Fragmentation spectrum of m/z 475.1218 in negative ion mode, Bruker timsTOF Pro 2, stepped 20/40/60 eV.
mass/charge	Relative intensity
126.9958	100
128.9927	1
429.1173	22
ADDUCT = [M+HCOO]-
FORMULA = C21H23ClN4O2S
NAME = N-[(2S)-2-(4-chlorophenoxy)propyl]-1-{thieno[2,3-d]pyrimidin-4-yl}piperidine-3-carboxamide
SMILES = CC(CNC(=O)C1CCCN(c2ncnc3sccc23)C1)Oc1ccc(Cl)cc1
